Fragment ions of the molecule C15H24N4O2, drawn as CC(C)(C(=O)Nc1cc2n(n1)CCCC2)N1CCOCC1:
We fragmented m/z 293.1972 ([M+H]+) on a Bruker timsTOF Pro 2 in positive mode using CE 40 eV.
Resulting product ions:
Strong [over 30%]: 128.1077
Medium [5 to 30%]: 84.0818 / 148.0876 / 178.1347 / 188.1191
Weak [up to 5%]: 138.1033 / 166.0982
